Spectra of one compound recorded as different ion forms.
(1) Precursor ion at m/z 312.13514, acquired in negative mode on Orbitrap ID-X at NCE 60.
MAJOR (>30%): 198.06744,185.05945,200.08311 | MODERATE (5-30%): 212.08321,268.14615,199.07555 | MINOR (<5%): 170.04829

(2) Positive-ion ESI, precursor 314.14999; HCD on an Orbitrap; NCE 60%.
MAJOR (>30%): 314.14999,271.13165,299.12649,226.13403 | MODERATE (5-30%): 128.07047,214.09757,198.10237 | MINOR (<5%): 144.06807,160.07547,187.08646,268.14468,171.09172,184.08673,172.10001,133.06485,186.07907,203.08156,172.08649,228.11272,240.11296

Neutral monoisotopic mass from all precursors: 313.1424 from 312.13514 as [M-H]-, 313.1427 from 314.14999 as [M+H]+.
Chemical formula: C17H19N3O3
Q: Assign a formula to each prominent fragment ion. from the [M-H]- precursor, 268.14615 C16H18N3O-; 212.08321 C12H10N3O-; 200.08311 C11H10N3O-; 198.06744 C11H8N3O-; 185.05945 C10H7N3O-
Elucidated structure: COc1ccc(-c2cc(N3CCCC(C(=O)O)C3)ncn2)cc1
